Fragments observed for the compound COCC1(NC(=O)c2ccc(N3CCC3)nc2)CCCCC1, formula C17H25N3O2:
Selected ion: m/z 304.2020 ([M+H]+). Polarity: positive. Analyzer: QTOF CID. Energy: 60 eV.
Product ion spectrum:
mz	Relative
78.0342	0.30
93.0451	0.05
105.0452	0.17
106.0292	0.08
107.0607	0.05
121.0404	0.32
123.0558	0.03
133.0406	0.41
133.0768	0.02
150.0669	1.00
162.0667	0.03
178.0983	0.03
